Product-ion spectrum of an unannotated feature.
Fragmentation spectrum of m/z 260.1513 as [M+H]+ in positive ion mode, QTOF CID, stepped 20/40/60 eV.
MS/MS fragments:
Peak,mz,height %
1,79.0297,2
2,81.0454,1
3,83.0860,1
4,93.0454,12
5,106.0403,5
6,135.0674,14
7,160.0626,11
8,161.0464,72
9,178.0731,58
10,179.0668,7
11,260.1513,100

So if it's [M+H]+, the molecule itself is 260.1513 - 1.0073 = 259.1440 Da.
The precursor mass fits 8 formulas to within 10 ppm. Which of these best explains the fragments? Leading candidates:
C13H17N5O +2.8 ppm, 96%
C11H22N3O2P -3.6 ppm, 94%
C12H22ClN3O -4.3 ppm, 86%
C13H25NS2 +4.6 ppm, 72%
C12H21NO5 +7.9 ppm, 86%
Formula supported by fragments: C13H17N5O, +2.8 ppm, RDBE 8.
Taking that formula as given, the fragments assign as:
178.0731 C7H8N5O+, loss of C6H10
161.0464 C7H5N4O+, loss of C6H13N
160.0626 C7H6N5+, loss of C6H12O
135.0674 C6H7N4+, loss of C7H11NO
Formula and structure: C13H17N5O; Cc1ccnc2nc(C(=O)NCC3CCCC3)nn12
